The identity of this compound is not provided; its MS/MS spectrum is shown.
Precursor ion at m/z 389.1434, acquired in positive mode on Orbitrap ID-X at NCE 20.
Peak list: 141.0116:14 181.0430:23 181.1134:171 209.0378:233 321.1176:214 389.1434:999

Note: [M+H]+ assumed; M = 389.1434 - 1.0073 = 388.1361 Da.
Tolerance 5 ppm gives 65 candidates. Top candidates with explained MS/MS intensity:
C14H22ClFN8S +0.1 ppm, 100%
C17H23F2N2O4P -0.6 ppm, 100%
C19H21FN4O2S -2.1 ppm, 100%
C14H24N6O3S2 +2.6 ppm, 100%
Tied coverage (C19H21FN4O2S / C14H24N6O3S2). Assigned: C19H21FN4O2S | -2.1 ppm | RDBE 11
Product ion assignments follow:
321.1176 C15H18FN4OS+, loss of C4H4O
209.0378 C9H9N2O2S+, loss of C10H13FN2
181.1134 C10H14FN2+, loss of C9H8N2O2S
Answer: C19H21FN4O2S, O=C(Nc1nc(CC(=O)N2CCN(c3ccc(F)cc3)CC2)cs1)C1CC1
